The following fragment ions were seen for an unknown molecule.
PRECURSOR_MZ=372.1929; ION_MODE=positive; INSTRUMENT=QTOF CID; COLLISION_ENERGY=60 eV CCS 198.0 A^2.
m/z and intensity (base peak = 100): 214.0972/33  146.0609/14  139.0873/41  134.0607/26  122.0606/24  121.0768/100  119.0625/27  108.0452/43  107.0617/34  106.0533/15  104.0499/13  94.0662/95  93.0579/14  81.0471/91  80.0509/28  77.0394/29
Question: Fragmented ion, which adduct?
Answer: [M+H]+
Question: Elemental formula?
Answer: C20H25N3O4
Question: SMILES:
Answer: CC(C)n1cc(C2OCCC2C(=O)Nc2ccc(OC3COC3)cc2)cn1
